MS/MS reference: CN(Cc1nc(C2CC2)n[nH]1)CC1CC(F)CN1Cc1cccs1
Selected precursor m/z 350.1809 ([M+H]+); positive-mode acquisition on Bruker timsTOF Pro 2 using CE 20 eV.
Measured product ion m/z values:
strong (>30%): 350.182 198.075
medium (5-30%): 97.011
weak (<5%): 241.118
